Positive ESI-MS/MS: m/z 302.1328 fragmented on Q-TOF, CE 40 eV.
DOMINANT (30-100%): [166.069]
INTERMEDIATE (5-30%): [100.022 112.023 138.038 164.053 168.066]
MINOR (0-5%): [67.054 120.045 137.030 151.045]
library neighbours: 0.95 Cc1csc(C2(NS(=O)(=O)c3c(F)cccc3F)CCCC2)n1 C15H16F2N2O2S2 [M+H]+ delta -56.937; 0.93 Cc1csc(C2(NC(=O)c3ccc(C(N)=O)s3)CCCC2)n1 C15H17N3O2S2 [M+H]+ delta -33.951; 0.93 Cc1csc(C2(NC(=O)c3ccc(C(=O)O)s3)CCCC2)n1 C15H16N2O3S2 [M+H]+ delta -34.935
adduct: [M+H]+
formula: C16H19N3OS
smiles: Cc1cncc(C(=O)NC2(c3nc(C)cs3)CCCC2)c1
